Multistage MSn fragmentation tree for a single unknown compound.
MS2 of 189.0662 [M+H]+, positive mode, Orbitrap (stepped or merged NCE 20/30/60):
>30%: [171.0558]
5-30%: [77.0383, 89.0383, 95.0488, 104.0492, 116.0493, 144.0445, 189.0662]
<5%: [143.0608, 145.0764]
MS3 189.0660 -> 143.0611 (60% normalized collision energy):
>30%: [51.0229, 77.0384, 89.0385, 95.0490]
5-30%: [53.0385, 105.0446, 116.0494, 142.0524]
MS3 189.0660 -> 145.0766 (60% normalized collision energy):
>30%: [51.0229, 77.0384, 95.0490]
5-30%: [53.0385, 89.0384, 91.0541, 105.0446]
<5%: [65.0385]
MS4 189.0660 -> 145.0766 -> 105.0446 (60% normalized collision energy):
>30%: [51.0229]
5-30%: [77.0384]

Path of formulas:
C10H9N2O2+ -(CH2O2)-> C9H7N2+
C10H9N2O2+ -(CO2)-> C9H9N2+ -(C3H4)-> C6H5N2+
Q: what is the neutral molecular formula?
C10H8N2O2
Which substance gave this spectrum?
3-phenyl-1H-pyrazole-4-carboxylic acid
Structure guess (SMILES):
O=C(O)c1cn[nH]c1-c1ccccc1
